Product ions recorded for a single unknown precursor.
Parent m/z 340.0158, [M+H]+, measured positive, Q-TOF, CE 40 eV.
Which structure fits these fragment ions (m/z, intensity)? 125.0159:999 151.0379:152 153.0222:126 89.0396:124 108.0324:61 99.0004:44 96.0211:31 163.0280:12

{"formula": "C13H10ClN3O4S", "smiles": "Cc1ccc(Cl)c(S(=O)(=O)Nc2nnc(-c3ccco3)o2)c1"}
